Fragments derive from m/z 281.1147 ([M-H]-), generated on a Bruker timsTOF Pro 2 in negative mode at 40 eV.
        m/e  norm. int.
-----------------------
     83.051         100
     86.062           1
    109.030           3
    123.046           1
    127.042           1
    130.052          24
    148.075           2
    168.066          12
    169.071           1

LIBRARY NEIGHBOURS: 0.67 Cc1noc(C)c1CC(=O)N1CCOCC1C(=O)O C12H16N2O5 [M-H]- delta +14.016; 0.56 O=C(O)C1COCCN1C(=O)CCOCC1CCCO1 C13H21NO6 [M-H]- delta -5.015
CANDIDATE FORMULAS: C13H18N2O5 (+1.4 ppm), C14H19FN2OS (+6.3 ppm), C12H21F2O3P (+8.3 ppm); 23 CHNOPSFCl formulas within 10 ppm
FORMULA: C13H18N2O5
FRAGMENTS: 168.066 C8H10NO3-, 130.052 C5H8NO3-, 109.030 C6H5O2-, 83.051 C5H7O-
SMILES: Cc1noc(C)c1C(C)C(=O)N1CCOCC1C(=O)O
